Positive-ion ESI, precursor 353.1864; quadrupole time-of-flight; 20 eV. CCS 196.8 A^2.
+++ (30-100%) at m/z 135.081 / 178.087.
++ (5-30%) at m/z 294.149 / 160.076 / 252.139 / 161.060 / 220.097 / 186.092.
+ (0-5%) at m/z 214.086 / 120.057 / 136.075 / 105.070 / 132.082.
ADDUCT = [M+H]+
FORMULA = C21H24N2O3
FRAGMENTS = 294.149 C19H20NO2+, 252.139 C17H18NO+, 178.087 C10H12NO2+, 160.076 C10H10NO+, 135.081 C9H11O+
SMILES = COc1ccc(C(CC(=O)Nc2ccc3c(c2)CCC3)NC(C)=O)cc1
